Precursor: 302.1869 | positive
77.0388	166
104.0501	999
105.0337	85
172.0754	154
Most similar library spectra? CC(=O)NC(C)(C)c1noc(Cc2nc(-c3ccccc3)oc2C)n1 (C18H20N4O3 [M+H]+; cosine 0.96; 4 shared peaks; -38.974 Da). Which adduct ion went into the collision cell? [M+H]+. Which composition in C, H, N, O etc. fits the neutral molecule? C17H23N3O2. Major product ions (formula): 172.0754 C11H10NO+, 77.0388 C6H5+. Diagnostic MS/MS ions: 77.0388 = phenyl. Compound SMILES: Cc1nc(-c2ccccc2)oc1CN1CCC(O)(CN)CC1. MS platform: Bruker timsTOF Pro 2. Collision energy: 60 eV. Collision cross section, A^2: 177.9.
